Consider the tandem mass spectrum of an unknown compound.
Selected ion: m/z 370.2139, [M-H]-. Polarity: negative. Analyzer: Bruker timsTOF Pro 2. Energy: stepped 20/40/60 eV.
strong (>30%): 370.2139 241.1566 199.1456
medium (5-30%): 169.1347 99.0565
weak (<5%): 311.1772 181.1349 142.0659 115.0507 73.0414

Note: [M-H]- assumed; M = 370.2139 + 1.0073 = 371.2212 Da.
10 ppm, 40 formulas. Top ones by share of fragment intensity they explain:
C12H31FN7O3P +0.5 ppm, 93%
C21H29N3O3 +0.8 ppm, 95%
C14H29N9OS -1.1 ppm, 95%
C11H27F2N9O3 +1.8 ppm, 95%
C18H30FN3O4 -2.3 ppm, 93%
Rather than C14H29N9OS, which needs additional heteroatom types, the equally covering C21H29N3O3 is selected (+0.8 ppm, RDBE 9).
Interpretation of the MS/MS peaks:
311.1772 C19H23N2O2-, loss of C2H5NO
241.1566 C12H21N2O3-, loss of C9H7N
199.1456 C10H19N2O2-, loss of C11H9NO
181.1349 C10H17N2O-, loss of C11H11NO2
169.1347 C9H17N2O-, loss of C12H11NO2
99.0565 C4H7N2O-, loss of C17H21NO2
Substructure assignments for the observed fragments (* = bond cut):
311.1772 *C(Cc1c[nH]c2ccccc12)C(=O)NC(C)CCC1CCCO1
241.1566 *C(NC(C)=O)C(=O)NC(C)CCC1CCCO1
199.1456 *NC(*)C(=O)NC(C)CCC1CCCO1
Formula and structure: C21H29N3O3; CC(=O)NC(Cc1c[nH]c2ccccc12)C(=O)NC(C)CCC1CCCO1
